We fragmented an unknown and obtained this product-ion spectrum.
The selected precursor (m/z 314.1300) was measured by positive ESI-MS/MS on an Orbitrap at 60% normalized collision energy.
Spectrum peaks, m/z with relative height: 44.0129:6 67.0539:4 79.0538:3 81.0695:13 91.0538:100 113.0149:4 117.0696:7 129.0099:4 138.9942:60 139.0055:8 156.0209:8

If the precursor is [M+H]+, then M = 314.1300 - 1.0073 = 313.1227 Da.
Mass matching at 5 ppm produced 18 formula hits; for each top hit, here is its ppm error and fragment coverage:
C18H20NO2P -1.4 ppm, 96%
C10H16FN9S -2.0 ppm, 92%
C19H20ClNO -2.0 ppm, 96%
C12H19F4N3S -2.7 ppm, 87%
NOTE: C19H20ClNO and C18H20NO2P tie on coverage -> reporting C19H20ClNO (-2.0 ppm, RDBE 10)
Major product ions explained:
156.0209 C7H7ClNO+, loss of C12H14
138.9942 C7H4ClO+, loss of C12H17N
117.0696 C9H9+, loss of C10H12ClNO
113.0149 C6H6Cl+, loss of C13H15NO
91.0538 C7H7+, loss of C12H14ClNO
81.0695 C6H9+, loss of C13H12ClNO
67.0539 C5H7+, loss of C14H14ClNO
44.0129 CH2NO+, loss of C18H19Cl
Taken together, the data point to 4-chloro-N-[(1-phenylcyclopentyl)methyl]benzamide (C19H20ClNO; O=C(NCC1(c2ccccc2)CCCC1)c1ccc(Cl)cc1).
